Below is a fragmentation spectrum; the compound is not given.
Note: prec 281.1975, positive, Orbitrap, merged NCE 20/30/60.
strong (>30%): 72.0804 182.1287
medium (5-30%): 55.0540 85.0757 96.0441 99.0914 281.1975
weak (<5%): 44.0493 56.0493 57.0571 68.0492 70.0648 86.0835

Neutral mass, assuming [M+H]+: 281.1975 - 1.0073 = 280.1902 Da.
Note: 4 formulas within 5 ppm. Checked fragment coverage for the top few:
C14H24N4O2 +1.1 ppm, 100%
C11H25FN4O3 -3.0 ppm, 50%
C9H25ClN8 +4.1 ppm, 50%
Anyone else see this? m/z 182.1287 fits C9H16N3O+ from C14H24N4O2 but nothing from C9H25ClN8.
Top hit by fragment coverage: C14H24N4O2 [+1.1 ppm, RDBE 5]
The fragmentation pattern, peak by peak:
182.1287 C9H16N3O+, loss of C5H9NO
99.0914 C5H11N2+, loss of C9H14N2O2
96.0441 C5H6NO+, loss of C9H19N3O
85.0757 C4H9N2+, loss of C10H16N2O2
72.0804 C4H10N+, loss of C10H15N3O2; valine immonium
56.0493 C3H6N+, loss of C11H19N3O2
55.0540 C4H7+, loss of C10H18N4O2
Spectrum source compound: Cc1cc(CN2CCN(C(=O)C(N)C(C)C)CC2)on1, C14H24N4O2.
